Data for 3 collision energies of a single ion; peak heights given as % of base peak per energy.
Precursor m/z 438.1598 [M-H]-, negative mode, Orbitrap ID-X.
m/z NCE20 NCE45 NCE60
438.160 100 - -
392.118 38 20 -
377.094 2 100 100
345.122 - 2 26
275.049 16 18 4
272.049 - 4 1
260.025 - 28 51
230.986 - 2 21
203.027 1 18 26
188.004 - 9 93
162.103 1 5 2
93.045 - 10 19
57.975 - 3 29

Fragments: 392.118 C20H18N5O2S-, 275.049 C13H11N2O3S-, 203.027 C10H7N2OS-, 93.045 C5H5N2-, 57.975 CNS-
Formula: C22H25N5O3S
Smiles: c1(C(=O)OCC)[nH]c2ccc(OC)cc2c1NC(=S)N1CCN(c2ccccn2)CC1
Name: ETHYL 5-METHOXY-3-{[4-(PYRIDIN-2-YL)PIPERAZINE-1-CARBOTHIOYL]AMINO}-1H-INDOLE-2-CARBOXYLATE
